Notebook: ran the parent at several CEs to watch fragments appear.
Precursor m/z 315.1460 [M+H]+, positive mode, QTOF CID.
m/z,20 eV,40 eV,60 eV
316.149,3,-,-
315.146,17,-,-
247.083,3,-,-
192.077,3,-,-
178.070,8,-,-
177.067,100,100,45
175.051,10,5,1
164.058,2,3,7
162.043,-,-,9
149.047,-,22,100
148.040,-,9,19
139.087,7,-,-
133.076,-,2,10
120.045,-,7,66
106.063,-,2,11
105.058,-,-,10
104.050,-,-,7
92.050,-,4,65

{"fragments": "177.067 C9H9N2O2+, 148.040 C8H6NO2+, 120.045 C7H6NO+, 105.058 C7H7N+, 92.050 C6H6N+", "formula": "C16H18N4O3", "name": "5-{[(3-cyclopentyl-1,2,4-oxadiazol-5-yl)methyl]amino}-3-methyl-2,3-dihydro-1,3-benzoxazol-2-one", "smiles": "c1c(NCc2nc(C3CCCC3)no2)ccc2oc(=O)n(C)c12"}
